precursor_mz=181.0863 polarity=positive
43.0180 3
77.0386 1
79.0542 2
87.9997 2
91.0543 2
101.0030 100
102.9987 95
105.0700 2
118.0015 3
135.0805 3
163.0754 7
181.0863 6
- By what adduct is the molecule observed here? [M+H]+
- Formula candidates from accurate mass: C10H12O3 (+2.1 ppm), C8H14F2S (+3.3 ppm), C7H13FO4 (-4.2 ppm)
- Based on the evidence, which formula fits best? C10H12O3
- Assigned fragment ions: 163.0754 C10H11O2+; 135.0805 C9H11O+; 101.0030 C7HO+; 43.0180 C2H3O+
- Contained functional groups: ketone, phenol, alcohol, benzene ring
- Tentative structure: CC(=O)c1ccc(O)c(CCO)c1
- Instrument: Orbitrap ID-X, MSn scans merged into one pseudo-MS2
- Which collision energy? stepped or merged NCE 15/20/40/60
